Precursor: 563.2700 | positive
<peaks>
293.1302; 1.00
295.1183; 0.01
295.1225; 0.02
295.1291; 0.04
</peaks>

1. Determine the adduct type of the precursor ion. [2M+Na]+
2. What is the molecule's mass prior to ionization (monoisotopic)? 270.1402
3. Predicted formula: C13H22N2O2S
4. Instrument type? Bruker timsTOF Pro 2
5. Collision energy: 20 eV
6. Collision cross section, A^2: 243.4
